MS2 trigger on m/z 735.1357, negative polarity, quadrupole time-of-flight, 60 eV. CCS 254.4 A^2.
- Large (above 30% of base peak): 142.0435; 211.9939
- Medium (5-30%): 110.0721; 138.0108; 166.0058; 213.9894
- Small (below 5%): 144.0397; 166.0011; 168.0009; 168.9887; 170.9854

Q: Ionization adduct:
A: [2M-H]-
Q: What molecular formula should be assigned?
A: C15H17ClN4O3S
Q: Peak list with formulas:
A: 166.0058 C8H5ClNO-, 142.0435 C7H9ClN-, 138.0108 C7H5ClN-, 110.0721 C5H8N3-
Q: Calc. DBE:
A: 9
Q: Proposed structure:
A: CC(C)n1cnnc1SCC(=O)NC(C(=O)O)c1ccc(Cl)cc1
